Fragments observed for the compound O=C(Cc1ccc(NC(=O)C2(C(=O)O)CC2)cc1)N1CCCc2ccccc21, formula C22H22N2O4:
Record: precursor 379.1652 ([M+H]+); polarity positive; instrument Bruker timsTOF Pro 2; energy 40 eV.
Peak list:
abundant at m/z 106.0658 [C7H8N+] 134.0973 [C9H12N+] 200.0713 [C12H10NO2+].
less abundant at m/z 95.0133 [C5H3O2+] 113.0241 [C5H5O3+] 218.0817 [C12H12NO3+] 228.0660 [C13H10NO3+] 267.1495 [C17H19N2O+] 361.1544 [C22H21N2O3+].
low abundance at m/z 132.0452 [C8H6NO+] 174.0919 [C11H12NO+].
